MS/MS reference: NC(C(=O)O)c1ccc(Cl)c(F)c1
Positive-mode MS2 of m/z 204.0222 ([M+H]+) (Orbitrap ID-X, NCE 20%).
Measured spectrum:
strong (>30%): 159.0005 [C7H5ClFO+] 186.9954 [C8H5ClFO2+]
medium (5-30%): 131.0055 [C6H5ClF+] 158.0165 [C7H6ClFN+]
